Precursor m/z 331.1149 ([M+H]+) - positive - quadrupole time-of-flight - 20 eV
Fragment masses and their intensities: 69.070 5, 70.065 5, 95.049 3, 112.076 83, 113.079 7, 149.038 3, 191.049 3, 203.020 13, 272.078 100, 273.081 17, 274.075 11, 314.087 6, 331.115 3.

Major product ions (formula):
314.087 C14H20NO3S2+; 272.078 C12H18NO2S2+; 203.020 C8H11O2S2+; 112.076 C6H10NO+; 69.070 C5H9+
Any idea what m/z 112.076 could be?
C6H10NO+
What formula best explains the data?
C14H22N2O3S2
Determine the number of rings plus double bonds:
5
Translate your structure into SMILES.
CC(C)(C)c1ccc(S(=O)(=O)NC2(CC(N)=O)CCC2)s1
